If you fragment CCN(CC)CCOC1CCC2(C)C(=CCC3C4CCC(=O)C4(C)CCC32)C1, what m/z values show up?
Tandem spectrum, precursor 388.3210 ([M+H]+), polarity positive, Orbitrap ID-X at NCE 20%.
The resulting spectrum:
strong (>30%): 388.321
medium (5-30%): 253.194 271.206
weak (<5%): 100.112
